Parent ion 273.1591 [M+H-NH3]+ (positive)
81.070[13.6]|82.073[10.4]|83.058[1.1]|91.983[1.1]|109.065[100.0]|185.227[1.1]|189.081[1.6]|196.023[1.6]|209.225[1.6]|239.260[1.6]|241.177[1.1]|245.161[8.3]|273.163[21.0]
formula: C16H23N3O2
smiles: CC(C)c1ccc(C(=O)NC2CCCCC2C(N)=O)nc1
instrument: Bruker timsTOF Pro 2
collision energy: 20 eV
ccs: 164.4
